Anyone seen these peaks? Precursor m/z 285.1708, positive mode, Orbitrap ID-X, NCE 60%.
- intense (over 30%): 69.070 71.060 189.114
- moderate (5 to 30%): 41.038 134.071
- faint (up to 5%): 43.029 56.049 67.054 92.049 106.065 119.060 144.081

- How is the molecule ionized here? [M+H]+
- Exact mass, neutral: 284.1637
- Proposed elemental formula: C16H20N4O
- Ion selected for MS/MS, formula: C16H21N4O+
- Fragment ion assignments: 189.114 C10H13N4+, 69.070 C5H9+, 41.038 C3H5+
- Does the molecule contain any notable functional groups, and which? amide; benzene ring
- Any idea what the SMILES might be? CCc1nc(-c2ccccc2NC(=O)C2CCCC2)n[nH]1
